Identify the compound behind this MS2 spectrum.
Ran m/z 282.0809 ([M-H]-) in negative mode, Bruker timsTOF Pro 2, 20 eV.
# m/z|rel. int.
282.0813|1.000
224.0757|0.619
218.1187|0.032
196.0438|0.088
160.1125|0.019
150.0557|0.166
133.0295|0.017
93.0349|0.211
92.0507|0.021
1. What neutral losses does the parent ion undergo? O2S (sulfur dioxide) to 218.1187
2. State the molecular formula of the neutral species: C13H17NO4S
3. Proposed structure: O=C(COc1ccccc1)NC1CCS(=O)(=O)CC1
